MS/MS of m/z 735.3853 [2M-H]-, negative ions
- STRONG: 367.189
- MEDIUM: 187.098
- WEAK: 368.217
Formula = C19H24N6O2
Precursor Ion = C38H47N12O4-
Instrument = Bruker timsTOF Pro 2
Collision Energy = 40 eV
Ccs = 274.1
